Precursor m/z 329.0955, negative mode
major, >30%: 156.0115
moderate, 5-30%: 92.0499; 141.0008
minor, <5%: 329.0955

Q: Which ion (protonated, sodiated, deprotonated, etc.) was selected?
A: [M-H]-
Q: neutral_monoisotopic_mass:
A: 330.1038
Q: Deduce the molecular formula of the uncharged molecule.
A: C17H18N2O3S
Q: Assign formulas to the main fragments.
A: 156.0115 C6H6NO2S-; 141.0008 C6H5O2S-; 92.0499 C6H6N-
Q: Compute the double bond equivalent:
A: 10
Q: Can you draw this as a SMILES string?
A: O=C1CC(CNS(=O)(=O)c2ccccc2)CN1c1ccccc1
Q: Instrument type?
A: Orbitrap ID-X
Q: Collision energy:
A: NCE 45%
